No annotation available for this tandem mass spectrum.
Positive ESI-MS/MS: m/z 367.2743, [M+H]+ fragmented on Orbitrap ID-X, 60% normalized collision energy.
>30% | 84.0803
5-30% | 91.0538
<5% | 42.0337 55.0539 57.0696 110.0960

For [M+H]+ the neutral molecule weighs 367.2743 - 1.0073 = 366.2670.
Of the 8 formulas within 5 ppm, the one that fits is C24H34N2O (-0.2 ppm, RDBE 9).
Top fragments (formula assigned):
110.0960 C7H12N+, loss of C17H23NO
91.0538 C7H7+, loss of C17H28N2O; benzyl/tropylium
84.0803 C5H10N+, loss of C19H25NO
Fragmentation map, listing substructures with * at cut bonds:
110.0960 *CC(C*)N1CCCC1
91.0538 *Cc1ccccc1
84.0803 *C(*)N1CCCC1
Assigned: bepridil / C24H34N2O / CC(C)COCC(CN(Cc1ccccc1)c1ccccc1)N1CCCC1
